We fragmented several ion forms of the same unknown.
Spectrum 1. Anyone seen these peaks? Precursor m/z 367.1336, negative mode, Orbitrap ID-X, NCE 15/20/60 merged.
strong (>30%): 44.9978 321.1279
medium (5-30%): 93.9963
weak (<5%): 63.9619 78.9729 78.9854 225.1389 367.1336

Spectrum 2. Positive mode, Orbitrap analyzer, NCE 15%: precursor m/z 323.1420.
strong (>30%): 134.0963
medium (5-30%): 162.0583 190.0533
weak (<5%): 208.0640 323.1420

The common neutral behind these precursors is 322.1354 from 367.1336 as [M+HCOO]-; 322.1347 from 323.1420 as [M+H]+.
FORMULA	C16H22N2O3S
FRAGMENTS	from the [M+H]+ precursor, 190.0533 C7H12NO3S+; 162.0583 C6H12NO2S+; 134.0963 C9H12N+
SMILES	CS(=O)(=O)N1CCC(C(=O)NC2(c3ccccc3)CC2)CC1
